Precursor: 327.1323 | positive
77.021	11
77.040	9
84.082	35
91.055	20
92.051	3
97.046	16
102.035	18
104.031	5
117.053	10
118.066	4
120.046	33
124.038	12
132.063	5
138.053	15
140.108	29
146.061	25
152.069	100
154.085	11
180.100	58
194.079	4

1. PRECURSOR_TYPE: [M+H]+
2. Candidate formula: C16H17F3N2O2
3. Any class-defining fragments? 84.082 = tetrahydropyridinium (piperidine type)
4. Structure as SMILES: CC(Oc1ccccc1C#N)C(=O)N1CCCC(C(F)(F)F)C1
5. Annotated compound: 2-({1-oxo-1-[3-(trifluoromethyl)piperidin-1-yl]propan-2-yl}oxy)benzonitrile
6. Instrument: Bruker timsTOF Pro 2
7. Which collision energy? 60 eV
8. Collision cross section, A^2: 166.6
